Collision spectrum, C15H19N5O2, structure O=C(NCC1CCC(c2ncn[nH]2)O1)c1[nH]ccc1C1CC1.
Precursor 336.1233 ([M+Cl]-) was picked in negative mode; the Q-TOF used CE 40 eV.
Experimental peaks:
strong (>30%): 108.057 [C5H6N3-] 167.094 [C7H11N4O-] 300.147 [C15H18N5O2-]
medium (5-30%): 68.024 [C2H2N3-] 96.021 [C3H2N3O-] 106.067 [C7H8N-] 149.084 [C7H9N4-] 175.062 [C8H7N4O-] 175.088 [C10H11N2O-] 193.076 231.112 [C13H15N2O2-]
weak (<5%): 191.085
CCS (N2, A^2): 249.8
